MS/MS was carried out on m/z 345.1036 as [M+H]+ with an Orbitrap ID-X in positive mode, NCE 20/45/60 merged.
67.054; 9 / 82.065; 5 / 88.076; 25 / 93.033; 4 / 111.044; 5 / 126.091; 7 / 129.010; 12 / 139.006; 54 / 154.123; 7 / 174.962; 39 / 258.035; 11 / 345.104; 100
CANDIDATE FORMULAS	C13H15ClF2N6O (-0.2 ppm), C15H21ClN2O3S (+0.5 ppm), C11H20O12 (+2.5 ppm); 46 CHNOPSFCl formulas within 5 ppm
FORMULA	C15H21ClN2O3S
FRAGMENTS	258.035 C11H13ClNO2S+, 174.962 C6H4ClO2S+, 154.123 C9H16NO+, 88.076 C4H10NO+, 67.054 C5H7+
NEUTRAL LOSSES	C4H9NO (morpholine) to 258.035
SMILES	c1ccc(S(=O)(=O)NCC2(N3CCOCC3)CCC2)c(Cl)c1
